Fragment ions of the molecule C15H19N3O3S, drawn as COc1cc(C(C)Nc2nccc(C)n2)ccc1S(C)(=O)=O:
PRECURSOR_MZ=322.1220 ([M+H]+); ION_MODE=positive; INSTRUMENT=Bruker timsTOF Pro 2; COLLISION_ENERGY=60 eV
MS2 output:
MAJOR, over 30%: m/z 110.072 [C5H8N3+],91.055 [C7H7+],93.045 [C5H5N2+],121.065
MODERATE, 5 to 30%: m/z 135.045,119.050,103.054 [C8H7+],133.029,77.039 [C6H5+],78.047 [C6H6+],107.050 [C7H7O+],66.034,68.050
MINOR, up to 5%: m/z 151.076,149.060,134.073 [C7H8N3+]
Ion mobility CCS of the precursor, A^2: 177.9
